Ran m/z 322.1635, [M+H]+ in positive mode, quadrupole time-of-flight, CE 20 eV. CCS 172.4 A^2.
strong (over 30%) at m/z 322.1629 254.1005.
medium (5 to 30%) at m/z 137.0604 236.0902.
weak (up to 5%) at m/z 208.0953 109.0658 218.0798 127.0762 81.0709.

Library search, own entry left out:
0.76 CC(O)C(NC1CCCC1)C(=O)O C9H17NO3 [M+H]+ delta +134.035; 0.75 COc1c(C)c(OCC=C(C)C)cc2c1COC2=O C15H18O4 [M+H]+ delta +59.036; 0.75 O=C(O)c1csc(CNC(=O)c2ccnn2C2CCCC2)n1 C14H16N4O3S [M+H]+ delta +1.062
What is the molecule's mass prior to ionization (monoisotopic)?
321.1552
Formulas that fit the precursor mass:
C15H22F3NO3 (+3.3 ppm), C13H19F4N5 (-4.5 ppm), C8H19F4N7O2 (+8.1 ppm), C18H19N5O (-8.5 ppm); 27 CHNOPSFCl formulas within 10 ppm
Formula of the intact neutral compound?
C15H22F3NO3
Main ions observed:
254.1005 C10H15F3NO3+, 236.0902 C10H13F3NO2+, 208.0953 C9H13F3NO+
Functional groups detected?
carboxylic acid; amide; trifluoromethyl
Structure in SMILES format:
O=C(O)C1CCC(C(=O)N(CC2CCC2)CC(F)(F)F)CC1
